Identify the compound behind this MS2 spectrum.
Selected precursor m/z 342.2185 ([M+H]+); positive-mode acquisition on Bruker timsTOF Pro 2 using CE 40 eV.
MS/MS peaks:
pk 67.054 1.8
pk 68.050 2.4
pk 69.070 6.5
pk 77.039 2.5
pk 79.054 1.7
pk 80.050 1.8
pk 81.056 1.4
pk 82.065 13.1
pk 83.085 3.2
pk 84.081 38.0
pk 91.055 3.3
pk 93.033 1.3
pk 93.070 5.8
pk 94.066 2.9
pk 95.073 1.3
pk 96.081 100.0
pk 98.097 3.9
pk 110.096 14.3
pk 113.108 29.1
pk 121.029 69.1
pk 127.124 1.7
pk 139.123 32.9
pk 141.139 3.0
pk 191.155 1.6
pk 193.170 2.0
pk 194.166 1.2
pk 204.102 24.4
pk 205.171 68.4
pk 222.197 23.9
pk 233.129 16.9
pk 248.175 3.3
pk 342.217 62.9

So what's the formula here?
C20H27N3O2
Resolved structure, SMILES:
CC(C)(CCC#N)CN1CCC2(CC1)CNC(=O)c1ccccc1O2
